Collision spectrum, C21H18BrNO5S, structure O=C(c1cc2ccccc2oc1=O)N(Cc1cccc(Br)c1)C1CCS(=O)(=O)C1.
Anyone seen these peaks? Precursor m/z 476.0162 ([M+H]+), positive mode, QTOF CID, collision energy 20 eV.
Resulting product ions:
strong (>30%): 168.965 [C7H6Br+]
medium (5-30%): 315.002 173.024 [C10H5O3+]
weak (<5%): 242.081 [C14H12NO3+]
Ion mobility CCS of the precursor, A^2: 198.4
